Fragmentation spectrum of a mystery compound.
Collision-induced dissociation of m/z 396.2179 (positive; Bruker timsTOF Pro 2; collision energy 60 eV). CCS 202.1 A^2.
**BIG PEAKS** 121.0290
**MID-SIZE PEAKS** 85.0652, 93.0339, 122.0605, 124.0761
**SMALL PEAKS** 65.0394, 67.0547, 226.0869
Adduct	[M+H]+
Formula	C24H29NO4
Smiles	C1CC1C(C)N(C(=O)c1ccc(OCC2CCCO2)cc1)c1ccc(OC)cc1
